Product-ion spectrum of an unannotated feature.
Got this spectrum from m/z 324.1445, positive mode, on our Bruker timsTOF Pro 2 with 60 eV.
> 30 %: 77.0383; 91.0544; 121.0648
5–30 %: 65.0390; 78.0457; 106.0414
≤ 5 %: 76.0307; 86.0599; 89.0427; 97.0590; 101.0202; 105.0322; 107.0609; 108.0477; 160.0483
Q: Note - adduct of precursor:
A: [M+H]+
Q: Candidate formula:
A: C16H21NO6
Q: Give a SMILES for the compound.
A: COc1cccc(COC(C)C(=O)N2CCOCC2C(=O)O)c1
Q: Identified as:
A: 4-{2-[(3-methoxyphenyl)methoxy]propanoyl}morpholine-3-carboxylic acid
